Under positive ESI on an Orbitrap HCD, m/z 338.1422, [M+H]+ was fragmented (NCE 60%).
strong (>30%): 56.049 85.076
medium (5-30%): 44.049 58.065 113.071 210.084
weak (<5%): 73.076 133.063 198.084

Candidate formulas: C11H22F3NO7 (+0.3 ppm), C15H17F2N5O2 (-0.3 ppm), C12H18F3N5O3 (-3.7 ppm); 24 CHNOPSFCl formulas within 5 ppm. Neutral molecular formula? C15H17F2N5O2. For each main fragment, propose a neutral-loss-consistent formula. 210.084 C10H10F2N3+; 85.076 C4H9N2+; 56.049 C3H6N+. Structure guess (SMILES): O=C1CN(CC(=O)Nc2nn(CC(F)F)c3ccccc23)CCN1.
